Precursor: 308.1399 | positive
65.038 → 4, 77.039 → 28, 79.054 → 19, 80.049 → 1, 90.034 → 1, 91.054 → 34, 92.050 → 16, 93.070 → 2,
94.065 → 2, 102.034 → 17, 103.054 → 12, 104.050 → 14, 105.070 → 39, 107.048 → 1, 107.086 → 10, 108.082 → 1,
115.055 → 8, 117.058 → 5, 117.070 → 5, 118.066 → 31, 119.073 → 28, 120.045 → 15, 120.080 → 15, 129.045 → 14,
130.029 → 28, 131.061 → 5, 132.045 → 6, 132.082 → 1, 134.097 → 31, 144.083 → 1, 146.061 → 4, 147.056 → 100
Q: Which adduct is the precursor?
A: [M+H]+
Q: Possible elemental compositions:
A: C18H17N3O2 (+1.8 ppm), C11H14FN9O (+6.8 ppm), C13H23FNO4P (-7.3 ppm), C15H21N3O2S (-9.2 ppm); 31 CHNOPSFCl formulas within 10 ppm
Q: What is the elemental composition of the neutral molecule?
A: C18H17N3O2
Q: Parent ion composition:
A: C18H18N3O2+
Q: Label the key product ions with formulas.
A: 147.056 C8H7N2O+; 134.097 C9H12N+; 130.029 C8H4NO+; 119.073 C8H9N+; 118.066 C8H8N+; 105.070 C8H9+; 91.054 C7H7+; 77.039 C6H5+
Q: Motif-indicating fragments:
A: 77.039 = phenyl
Q: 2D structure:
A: Cc1cccc(C)c1NC(=O)Cn1cnc2ccccc2c1=O
Q: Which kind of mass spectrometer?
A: Bruker timsTOF Pro 2
Q: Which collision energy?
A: 60 eV
Q: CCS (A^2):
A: 173.7
